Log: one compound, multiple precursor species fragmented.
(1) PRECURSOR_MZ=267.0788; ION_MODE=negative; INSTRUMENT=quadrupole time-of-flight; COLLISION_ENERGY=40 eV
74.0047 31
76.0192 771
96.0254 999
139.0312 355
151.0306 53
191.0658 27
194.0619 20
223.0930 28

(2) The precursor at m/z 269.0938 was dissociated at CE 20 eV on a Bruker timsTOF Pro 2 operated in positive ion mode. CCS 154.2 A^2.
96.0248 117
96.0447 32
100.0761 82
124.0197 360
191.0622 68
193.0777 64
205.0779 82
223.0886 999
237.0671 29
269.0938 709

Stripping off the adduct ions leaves 268.0861 from 267.0788 as [M-H]-, 268.0865 from 269.0938 as [M+H]+.
FORMULA	C12H13FN2O4
FRAGMENTS	from the [M+H]+ precursor, 223.0886 C11H12FN2O2+; 205.0779 C11H10FN2O+; 124.0197 C6H3FNO+; 100.0761 C5H10NO+; 96.0248 C5H3FN+
SMILES	c1(F)ccc(C(=O)N2CCC(OC)(C(=O)O)C2)nc1
